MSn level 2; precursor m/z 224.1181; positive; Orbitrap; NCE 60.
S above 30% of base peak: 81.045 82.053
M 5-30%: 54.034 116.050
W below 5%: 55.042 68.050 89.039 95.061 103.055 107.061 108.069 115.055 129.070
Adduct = [M+H]+
Formula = C14H13N3
Smiles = N#Cc1ccc(C2CCCc3cncn32)cc1
Name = Fadrozole
